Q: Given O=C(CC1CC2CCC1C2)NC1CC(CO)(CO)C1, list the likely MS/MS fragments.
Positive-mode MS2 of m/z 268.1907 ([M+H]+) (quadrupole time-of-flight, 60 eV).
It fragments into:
Ion m/z = 65.0394; 67.0549; 68.0497; 77.0391; 79.0547; 80.0499; 81.0579; 81.0706; 91.0548; 93.0700; 94.0650; 95.0861; 96.0814; 107.0871; 109.1017
norm. int. = 8; 48; 2; 85; 50; 8; 5; 13; 16; 12; 4; 100; 6; 3; 13
assignment = C5H5+; C5H7+; C4H6N+; C6H5+; C6H7+; C5H6N+; C5H7N+; C6H9+; C7H7+; C7H9+; C6H8N+; C7H11+; C6H10N+; C8H11+; C8H13+
Collision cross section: 168.9
